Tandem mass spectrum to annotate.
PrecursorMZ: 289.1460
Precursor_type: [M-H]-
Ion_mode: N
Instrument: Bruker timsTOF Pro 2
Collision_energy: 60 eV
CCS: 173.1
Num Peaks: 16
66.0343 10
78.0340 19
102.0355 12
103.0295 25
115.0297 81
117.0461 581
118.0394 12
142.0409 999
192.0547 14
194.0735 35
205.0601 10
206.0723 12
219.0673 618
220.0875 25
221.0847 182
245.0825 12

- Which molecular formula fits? C18H18N4
- Functional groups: aniline nitrogen, benzene ring, pyridine, pyrimidine
- Structure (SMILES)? c1cncc(-c2nc(NC3CCCC3)c3ccccc3n2)c1
